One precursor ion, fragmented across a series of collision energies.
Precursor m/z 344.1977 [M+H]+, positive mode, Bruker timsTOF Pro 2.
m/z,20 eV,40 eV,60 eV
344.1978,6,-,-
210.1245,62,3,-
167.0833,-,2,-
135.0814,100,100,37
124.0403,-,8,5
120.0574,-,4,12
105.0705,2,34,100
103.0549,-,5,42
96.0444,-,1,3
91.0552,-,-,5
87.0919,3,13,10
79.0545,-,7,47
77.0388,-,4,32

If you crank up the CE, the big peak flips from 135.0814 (C9H11O+) to 105.0705 (C8H9+).
FRAGMENTS	210.1245 C10H16N3O2+, 135.0814 C9H11O+, 105.0705 C8H9+, 103.0549 C8H7+, 87.0919 C4H11N2+, 79.0545 C6H7+, 77.0388 C6H5+
FORMULA	C19H25N3O3
NAME	1-{4-[1-(2-methoxyphenyl)ethyl]piperazin-1-yl}-2-(5-methyl-1,2-oxazol-3-yl)ethan-1-one
SMILES	COc1ccccc1C(C)N1CCN(C(=O)Cc2cc(C)on2)CC1
